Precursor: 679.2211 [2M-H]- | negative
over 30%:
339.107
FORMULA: C15H15F3N4O2
INSTRUMENT: Bruker timsTOF Pro 2
COLLISION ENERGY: 20 eV
CCS: 255.2
